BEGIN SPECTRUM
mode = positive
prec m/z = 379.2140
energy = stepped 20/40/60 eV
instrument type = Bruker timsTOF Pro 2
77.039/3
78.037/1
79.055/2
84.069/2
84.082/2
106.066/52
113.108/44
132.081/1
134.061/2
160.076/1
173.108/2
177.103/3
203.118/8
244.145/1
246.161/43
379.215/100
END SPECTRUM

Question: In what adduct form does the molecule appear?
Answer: [M+H]+
Question: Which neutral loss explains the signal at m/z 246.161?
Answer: C8H7NO
Question: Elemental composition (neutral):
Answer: C22H26N4O2
Question: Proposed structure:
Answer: O=C(CCc1ccncc1)N1CCN(C2CCN(c3ccccc3)C2=O)CC1
